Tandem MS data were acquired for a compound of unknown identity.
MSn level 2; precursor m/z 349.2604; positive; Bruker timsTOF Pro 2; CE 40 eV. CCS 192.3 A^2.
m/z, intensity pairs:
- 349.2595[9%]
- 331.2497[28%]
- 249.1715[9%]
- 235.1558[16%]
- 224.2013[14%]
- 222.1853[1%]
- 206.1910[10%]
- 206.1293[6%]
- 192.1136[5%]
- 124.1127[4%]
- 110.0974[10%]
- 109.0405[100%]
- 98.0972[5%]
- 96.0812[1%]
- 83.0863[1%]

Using [M+H]+, the arithmetic 349.2604 - 1.0073 gives 348.2531 Da for M.
Tolerance 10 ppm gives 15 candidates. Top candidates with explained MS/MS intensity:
C19H32N4O2 +1.7 ppm, 100%
C17H37N2O3P -3.0 ppm, 47%
C14H33ClN8 +4.2 ppm, 64%
C12H29FN10O +6.1 ppm, 40%
Second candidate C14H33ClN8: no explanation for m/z 331.2497. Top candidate C19H32N4O2: C19H31N4O+.
Scoring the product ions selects C19H32N4O2 (mass error +1.7 ppm, RDBE 6).
Given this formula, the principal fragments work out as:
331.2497 C19H31N4O+, loss of water (H2O)
249.1715 C13H21N4O+, loss of C6H12O
235.1558 C12H19N4O+, loss of C7H14O
224.2013 C14H26NO+, loss of C5H7N3O
206.1910 C14H24N+, loss of C5H9N3O2
206.1293 C11H16N3O+, loss of C8H17NO
192.1136 C10H14N3O+, loss of C9H19NO
110.0974 C7H12N+, loss of C12H21N3O2
109.0405 C5H5N2O+, loss of C14H28N2O
Structural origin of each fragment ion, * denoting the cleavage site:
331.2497 *C(CN1CCC(CNC(=O)c2cnn(C)c2)CC1)C1CCCCC1
249.1715 *C(*)CN1CCC(CNC(=O)c2cnn(C)c2)CC1
235.1558 *CN1CCC(CNC(=O)c2cnn(C)c2)CC1
224.2013 *CC1CCN(CC(O)C2CCCCC2)CC1
Note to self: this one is C1CCCC(C(O)CN2CCC(CNC(=O)c3cnn(C)c3)CC2)C1, C19H32N4O2.
